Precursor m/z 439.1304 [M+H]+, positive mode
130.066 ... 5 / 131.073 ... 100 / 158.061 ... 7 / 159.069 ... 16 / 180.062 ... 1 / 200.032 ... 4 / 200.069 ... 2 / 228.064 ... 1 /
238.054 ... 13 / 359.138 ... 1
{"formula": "C21H21F3N2O3S", "rdbe": "11", "smiles": "CS(=O)(=O)N1CCCc2cc(C(=O)N3CCCc4cc(C(F)(F)F)ccc43)ccc21", "instrument": "Bruker timsTOF Pro 2", "collision_energy": "60 eV", "ccs": "199.8"}
